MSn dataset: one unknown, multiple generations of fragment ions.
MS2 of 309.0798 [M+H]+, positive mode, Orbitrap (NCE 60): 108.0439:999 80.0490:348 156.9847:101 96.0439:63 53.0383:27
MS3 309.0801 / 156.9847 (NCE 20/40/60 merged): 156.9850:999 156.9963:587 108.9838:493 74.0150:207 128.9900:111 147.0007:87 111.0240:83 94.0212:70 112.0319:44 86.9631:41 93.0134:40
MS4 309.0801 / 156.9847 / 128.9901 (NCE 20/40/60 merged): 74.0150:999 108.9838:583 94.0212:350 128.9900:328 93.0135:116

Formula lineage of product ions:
C15H15ClFN2O2+, minus C8H12N2O gives C7H3ClFO+, minus CO gives C6H3ClF+
{"formula": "C15H14ClFN2O2", "smiles": "O=C(NCc1cccnc1OCC)c1cc(F)ccc1Cl", "name": "2-CHLORO-N-[(2-ETHOXYPYRIDIN-3-YL)METHYL]-5-FLUOROBENZAMIDE"}
